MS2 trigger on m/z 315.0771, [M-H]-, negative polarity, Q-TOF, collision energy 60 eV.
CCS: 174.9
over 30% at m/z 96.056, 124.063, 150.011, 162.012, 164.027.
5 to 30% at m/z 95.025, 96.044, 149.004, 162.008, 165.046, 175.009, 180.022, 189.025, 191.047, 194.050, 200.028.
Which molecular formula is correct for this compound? C14H13ClN6O
Write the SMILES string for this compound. O=C(Cc1c[nH]c2cc(Cl)ccc12)NC1(c2nnn[nH]2)CC1
